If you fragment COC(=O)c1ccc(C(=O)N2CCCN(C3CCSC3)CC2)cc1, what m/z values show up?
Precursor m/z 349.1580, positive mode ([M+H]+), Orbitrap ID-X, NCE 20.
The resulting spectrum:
dominant, 30-100%: [349.1577 [C18H25N2O3S+]]
intermediate, 5-30%: [87.0262 [C4H7S+], 220.0970 [C12H14NO3+], 263.1392 [C14H19N2O3+]]
